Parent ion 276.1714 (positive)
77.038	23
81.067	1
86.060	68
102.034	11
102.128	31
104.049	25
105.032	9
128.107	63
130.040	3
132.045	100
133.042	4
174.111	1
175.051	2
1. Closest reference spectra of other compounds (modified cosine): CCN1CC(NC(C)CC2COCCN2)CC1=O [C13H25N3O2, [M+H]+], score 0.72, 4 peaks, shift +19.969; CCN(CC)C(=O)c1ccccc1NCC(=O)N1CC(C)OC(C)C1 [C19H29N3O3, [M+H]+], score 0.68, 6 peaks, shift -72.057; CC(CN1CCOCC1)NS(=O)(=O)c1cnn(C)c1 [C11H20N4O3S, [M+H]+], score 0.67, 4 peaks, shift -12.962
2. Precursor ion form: [M+H]+
3. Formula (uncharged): C15H21N3O2
4. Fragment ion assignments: 132.045 C8H6NO+, 128.107 C7H14NO+, 104.049 C7H6N+, 102.128 C6H16N+, 86.060 C4H8NO+
5. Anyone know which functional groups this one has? urea, benzene ring
6. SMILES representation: CCCN(CCC)C(=O)NCc1noc2ccccc12
7. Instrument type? Bruker timsTOF Pro 2
8. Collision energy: 40 eV
9. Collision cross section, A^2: 166.1
